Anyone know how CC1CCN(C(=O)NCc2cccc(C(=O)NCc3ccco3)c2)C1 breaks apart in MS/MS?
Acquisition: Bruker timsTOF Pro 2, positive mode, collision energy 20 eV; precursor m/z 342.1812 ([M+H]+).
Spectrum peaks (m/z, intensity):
81.034 999 C5H5O+ / 84.081 235 C5H10N+ / 86.097 314 C5H12N+ / 112.076 83 C6H10NO+ / 166.123 21 / 245.129 786 C14H17N2O2+ / 260.139 73 C14H18N3O2+ / 263.139 24 / 274.155 29 C15H20N3O2+ / 342.180 76 C19H24N3O3+
Collision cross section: 191.4
